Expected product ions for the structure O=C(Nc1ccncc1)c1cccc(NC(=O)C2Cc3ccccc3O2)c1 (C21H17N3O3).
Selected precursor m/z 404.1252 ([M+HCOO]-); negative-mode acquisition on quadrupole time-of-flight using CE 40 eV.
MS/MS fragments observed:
≤ 5 %: 238.0638
5–30 %: 119.0502	169.0766	358.1202
> 30 %: 212.0831
Ion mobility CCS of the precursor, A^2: 199.9
